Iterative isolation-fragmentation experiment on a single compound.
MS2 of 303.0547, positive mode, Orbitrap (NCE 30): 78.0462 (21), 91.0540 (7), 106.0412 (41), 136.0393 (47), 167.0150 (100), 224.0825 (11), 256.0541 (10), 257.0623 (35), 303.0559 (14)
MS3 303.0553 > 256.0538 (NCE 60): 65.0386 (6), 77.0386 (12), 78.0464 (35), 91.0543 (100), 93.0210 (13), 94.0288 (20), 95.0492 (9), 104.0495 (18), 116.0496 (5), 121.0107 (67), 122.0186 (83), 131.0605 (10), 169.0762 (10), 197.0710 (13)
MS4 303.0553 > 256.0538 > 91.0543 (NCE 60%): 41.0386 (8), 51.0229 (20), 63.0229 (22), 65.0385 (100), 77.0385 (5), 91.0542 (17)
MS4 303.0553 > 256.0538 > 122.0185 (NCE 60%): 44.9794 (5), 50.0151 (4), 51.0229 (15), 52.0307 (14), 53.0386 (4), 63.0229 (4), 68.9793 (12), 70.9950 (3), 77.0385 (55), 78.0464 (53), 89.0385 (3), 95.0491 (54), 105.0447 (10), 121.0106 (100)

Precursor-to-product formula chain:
C13H11N4O3S+ -(HNO2)-> C13H10N3OS+ -(C6H3N3OS)-> C7H7+
C13H11N4O3S+ -(HNO2)-> C13H10N3OS+ -(C6H4N3O)-> C7H6S+
- Identify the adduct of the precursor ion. [M+H]+
- Give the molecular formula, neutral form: C13H10N4O3S
- What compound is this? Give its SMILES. O=[N+]([O-])c1ccc(CSc2n[nH]c(-c3ccco3)n2)cc1
